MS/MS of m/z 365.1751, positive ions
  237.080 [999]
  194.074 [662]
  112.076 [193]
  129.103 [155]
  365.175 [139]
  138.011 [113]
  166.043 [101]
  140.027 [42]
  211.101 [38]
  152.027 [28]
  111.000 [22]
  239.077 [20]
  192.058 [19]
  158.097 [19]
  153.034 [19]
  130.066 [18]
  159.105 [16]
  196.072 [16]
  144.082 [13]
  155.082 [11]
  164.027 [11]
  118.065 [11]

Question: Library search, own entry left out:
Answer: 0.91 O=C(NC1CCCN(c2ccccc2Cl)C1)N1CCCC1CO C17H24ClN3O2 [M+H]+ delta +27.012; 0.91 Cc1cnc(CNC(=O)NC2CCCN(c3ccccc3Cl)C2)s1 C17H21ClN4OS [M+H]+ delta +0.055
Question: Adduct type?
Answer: [M+H]+
Question: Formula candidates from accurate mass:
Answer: C16H30ClN2O3P (-1.2 ppm), C14H18F2N10 (-1.6 ppm), C18H25ClN4O2 (+3.3 ppm), C9H24F3N8O2P (-9.3 ppm); 69 CHNOPSFCl formulas within 10 ppm
Question: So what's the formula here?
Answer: C18H25ClN4O2
Question: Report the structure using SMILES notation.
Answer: O=C(NCCNC(=O)C1CC1)NC1CCCN(c2ccccc2Cl)C1
Question: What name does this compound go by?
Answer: N-[2-({[1-(2-chlorophenyl)piperidin-3-yl]carbamoyl}amino)ethyl]cyclopropanecarboxamide
Question: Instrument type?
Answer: Bruker timsTOF Pro 2
Question: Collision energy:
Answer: stepped 20/40/60 eV
Question: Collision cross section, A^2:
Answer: 187.7
